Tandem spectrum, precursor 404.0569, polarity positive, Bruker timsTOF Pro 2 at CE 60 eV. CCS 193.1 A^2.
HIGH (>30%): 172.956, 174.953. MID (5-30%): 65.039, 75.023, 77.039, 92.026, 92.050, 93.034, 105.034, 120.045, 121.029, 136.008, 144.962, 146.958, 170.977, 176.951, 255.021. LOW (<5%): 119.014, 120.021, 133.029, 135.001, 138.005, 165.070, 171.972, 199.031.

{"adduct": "[M+H]+", "candidate_formulas": "C19H15Cl2N3O3 (+1.4 ppm), C17H10F5NO5 (+4.2 ppm), C17H16F3NO3S2 (-6.8 ppm), C11H14N7O6PS (+8.0 ppm), C15H19Cl2N5S2 (+9.3 ppm); 219 CHNOPSFCl formulas within 10 ppm", "formula": "C19H15Cl2N3O3", "precursor_ion": "C19H16Cl2N3O3+", "fragments": "144.962 C6H3Cl2+, 121.029 C7H5O2+, 120.045 C7H6NO+, 105.034 C7H5O+, 93.034 C6H5O+, 92.050 C6H6N+, 77.039 C6H5+, 75.023 C6H3+", "rdbe": "13", "groups": "amide, benzene ring, aryl chloride", "smiles": "O=C(NC1CC1)c1cccc(OCc2nnc(-c3ccc(Cl)cc3Cl)o2)c1"}
